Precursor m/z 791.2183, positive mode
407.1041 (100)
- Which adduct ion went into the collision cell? [2M+Na]+
- Monoisotopic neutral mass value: 384.1144
- what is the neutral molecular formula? C20H20N2O4S
- Which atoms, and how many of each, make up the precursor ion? C40H40N4NaO8S2+
- Which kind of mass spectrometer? Bruker timsTOF Pro 2
- Energy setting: 60 eV
- CCS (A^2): 272.3
